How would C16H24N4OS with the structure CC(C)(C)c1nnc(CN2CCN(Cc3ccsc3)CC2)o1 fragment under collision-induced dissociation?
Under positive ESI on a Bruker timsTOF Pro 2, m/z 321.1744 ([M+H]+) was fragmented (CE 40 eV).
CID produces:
major [30-100%]: 195.0957 [C10H15N2S+] 97.0112 [C5H5S+]
moderate [5-30%]: 197.0927 152.0534 [C8H10NS+] 111.0273 [C6H7S+] 99.0921 [C5H11N2+] 98.0843 [C5H10N2+] 97.0766 [C5H9N2+] 70.0654 [C4H8N+]
minor [0-5%]: 138.0380 [C7H8NS+] 85.0762 [C4H9N2+]
